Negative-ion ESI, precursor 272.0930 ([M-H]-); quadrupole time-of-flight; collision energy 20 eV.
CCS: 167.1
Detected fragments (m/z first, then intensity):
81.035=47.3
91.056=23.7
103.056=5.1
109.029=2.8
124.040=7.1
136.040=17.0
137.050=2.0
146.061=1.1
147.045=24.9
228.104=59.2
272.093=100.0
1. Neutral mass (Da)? 273.1001
2. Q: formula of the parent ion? C15H14NO4-
3. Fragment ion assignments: 228.104 C14H14NO2-, 147.045 C9H7O2-, 136.040 C7H6NO2-, 91.056 C7H7-, 81.035 C5H5O-
4. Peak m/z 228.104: C14H14NO2-
5. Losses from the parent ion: CO2 (carbon dioxide) to 228.104
6. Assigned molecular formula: C15H15NO4
7. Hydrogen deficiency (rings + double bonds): 9
8. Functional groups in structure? carboxylic acid, amide, benzene ring, furan
9. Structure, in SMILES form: Cc1ccc(C(=O)NC(Cc2ccccc2)C(=O)O)o1
